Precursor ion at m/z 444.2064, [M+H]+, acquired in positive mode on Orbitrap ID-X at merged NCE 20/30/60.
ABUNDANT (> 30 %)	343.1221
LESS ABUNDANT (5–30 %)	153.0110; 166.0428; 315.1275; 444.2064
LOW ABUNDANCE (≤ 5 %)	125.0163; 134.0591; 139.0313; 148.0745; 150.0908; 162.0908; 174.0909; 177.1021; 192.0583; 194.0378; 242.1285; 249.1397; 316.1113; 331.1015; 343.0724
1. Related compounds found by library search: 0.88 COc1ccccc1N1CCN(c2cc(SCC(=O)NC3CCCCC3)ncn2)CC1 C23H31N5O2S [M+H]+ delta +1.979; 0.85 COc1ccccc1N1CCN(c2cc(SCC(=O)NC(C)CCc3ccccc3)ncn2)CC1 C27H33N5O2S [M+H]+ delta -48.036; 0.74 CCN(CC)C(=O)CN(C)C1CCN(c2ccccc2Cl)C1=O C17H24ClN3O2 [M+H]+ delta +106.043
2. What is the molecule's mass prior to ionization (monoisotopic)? 443.1991
3. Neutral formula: C22H29N5O3S
4. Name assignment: 2-({6-[4-(3-METHOXYPHENYL)PIPERAZIN-1-YL]PYRIMIDIN-4-YL}SULFANYL)-N-[(OXOLAN-2-YL)METHYL]ACETAMIDE
5. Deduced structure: C1COC(CNC(=O)CSc2cc(N3CCN(c4cccc(OC)c4)CC3)ncn2)C1
